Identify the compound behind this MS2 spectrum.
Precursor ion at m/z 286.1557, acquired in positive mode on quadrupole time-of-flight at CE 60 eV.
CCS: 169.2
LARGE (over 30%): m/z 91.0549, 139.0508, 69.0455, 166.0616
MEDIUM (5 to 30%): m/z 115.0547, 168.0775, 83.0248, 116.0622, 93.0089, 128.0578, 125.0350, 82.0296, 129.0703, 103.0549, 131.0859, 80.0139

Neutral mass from [M+H]+: 286.1557 - 1.0073 = 285.1484 Da.
Entry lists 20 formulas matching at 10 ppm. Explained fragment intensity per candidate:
C13H20FN3O3 -1.6 ppm, 91%
C16H19N3O2 +2.4 ppm, 100%
C11H20ClN7 +5.4 ppm, 58%
C9H16FN9O +7.9 ppm, 69%
C13H23N3O2S -9.4 ppm, 91%
The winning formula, C16H19N3O2, shows a +2.4 ppm deviation and RDBE 9.
Identify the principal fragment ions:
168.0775 C7H10N3O2+, loss of C9H10
166.0616 C7H8N3O2+, loss of C9H12
139.0508 C6H7N2O2+, loss of C10H13N
129.0703 C10H9+, loss of C6H11N3O2
125.0350 C5H5N2O2+, loss of C11H15N
116.0622 C9H8+, loss of C7H12N3O2
115.0547 C9H7+, loss of C7H13N3O2
93.0089 C4HN2O+, loss of C12H19NO
91.0549 C7H7+, loss of C9H13N3O2; benzyl/tropylium
Fragment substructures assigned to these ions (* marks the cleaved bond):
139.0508 *c1nc(OC)cc(OC)n1
129.0703 *CCC(C*)c1ccccc1
91.0549 *C(*)c1ccccc1
We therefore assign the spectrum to COc1cc(OC)nc(N2CCC(c3ccccc3)C2)n1, a compound of formula C16H19N3O2.
